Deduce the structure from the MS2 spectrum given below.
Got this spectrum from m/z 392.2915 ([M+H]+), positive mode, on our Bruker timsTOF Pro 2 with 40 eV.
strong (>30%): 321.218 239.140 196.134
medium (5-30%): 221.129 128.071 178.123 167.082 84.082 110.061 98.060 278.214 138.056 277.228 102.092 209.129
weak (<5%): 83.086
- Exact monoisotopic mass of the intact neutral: 391.2835
- What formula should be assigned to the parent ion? C22H38N3O3+
- Key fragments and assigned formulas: 321.218 C18H29N2O3+; 239.140 C12H19N2O3+; 221.129 C12H17N2O2+; 196.134 C11H18NO2+; 178.123 C11H16NO+; 167.082 C8H11N2O2+; 128.071 C6H10NO2+; 84.082 C5H10N+
- Determine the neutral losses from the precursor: C4H9N (pyrrolidine) to 321.218
- What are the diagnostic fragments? 84.082 = tetrahydropyridinium (piperidine type)
- Which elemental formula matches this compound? C22H37N3O3
- Rings/DBs: 6
- Functional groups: amide, urea, piperidine, pyrrolidine
- Deduced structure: O=C(C1CCN(C(=O)N2CCCC2)CC1)N1CCC(OC2CCCCC2)CC1
